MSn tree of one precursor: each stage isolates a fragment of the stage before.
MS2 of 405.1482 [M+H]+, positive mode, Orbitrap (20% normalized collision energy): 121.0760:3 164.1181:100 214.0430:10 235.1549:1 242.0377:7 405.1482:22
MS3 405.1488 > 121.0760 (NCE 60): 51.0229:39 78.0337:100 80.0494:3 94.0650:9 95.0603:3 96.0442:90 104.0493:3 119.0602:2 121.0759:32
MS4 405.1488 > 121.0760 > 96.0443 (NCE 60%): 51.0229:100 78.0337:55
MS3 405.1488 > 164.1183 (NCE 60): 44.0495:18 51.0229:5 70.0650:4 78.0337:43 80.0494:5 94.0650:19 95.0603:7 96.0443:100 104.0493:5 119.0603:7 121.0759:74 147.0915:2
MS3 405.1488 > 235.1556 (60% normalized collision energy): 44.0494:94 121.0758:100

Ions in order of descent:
C20H23ClFN4O2+ -(C13H14ClFN2O2)-> C7H9N2+
C20H23ClFN4O2+ -(C11H9ClFNO2)-> C9H14N3+
C20H23ClFN4O2+ -(C8H4ClFO)-> C12H19N4O+
formula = C20H22ClFN4O2
smiles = CC(NC(=O)Cc1c(F)cccc1Cl)C(=O)N1CCN(c2ccccn2)CC1
name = 2-(2-CHLORO-6-FLUOROPHENYL)-N-{1-OXO-1-[4-(PYRIDIN-2-YL)PIPERAZIN-1-YL]PROPAN-2-YL}ACETAMIDE
